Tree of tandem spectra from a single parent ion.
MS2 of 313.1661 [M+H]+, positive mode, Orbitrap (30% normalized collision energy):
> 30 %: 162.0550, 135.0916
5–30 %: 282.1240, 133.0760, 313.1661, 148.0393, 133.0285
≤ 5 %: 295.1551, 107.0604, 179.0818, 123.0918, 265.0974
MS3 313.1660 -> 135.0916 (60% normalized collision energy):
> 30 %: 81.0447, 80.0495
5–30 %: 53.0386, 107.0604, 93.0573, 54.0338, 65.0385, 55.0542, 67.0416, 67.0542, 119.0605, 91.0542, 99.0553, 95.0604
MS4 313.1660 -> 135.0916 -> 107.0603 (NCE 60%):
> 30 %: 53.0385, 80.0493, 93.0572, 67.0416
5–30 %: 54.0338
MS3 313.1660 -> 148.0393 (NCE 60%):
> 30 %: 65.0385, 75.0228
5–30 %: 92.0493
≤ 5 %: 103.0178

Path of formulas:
C17H21N4O2+ -(C9H10N2O2)-> C8H11N2+ -(C2H4)-> C6H7N2+
C17H21N4O2+ -(C9H15N3)-> C8H6NO2+
Formula: C17H20N4O2
Smiles: CNC(=O)c1cccc(C(=O)N2CCCCC2c2ccn[nH]2)c1
